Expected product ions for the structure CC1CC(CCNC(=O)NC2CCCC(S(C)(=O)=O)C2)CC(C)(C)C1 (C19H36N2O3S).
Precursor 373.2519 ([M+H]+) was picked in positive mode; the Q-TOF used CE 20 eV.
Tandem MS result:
    mz[373.252] = 100 C19H37N2O3S+
    mz[293.259] = 4 C18H33N2O+
    mz[204.070] = 2 C8H14NO3S+
    mz[180.087] = 5
    mz[178.090] = 93 C7H16NO2S+
    mz[170.191] = 19 C11H24N+
CCS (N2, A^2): 194.9
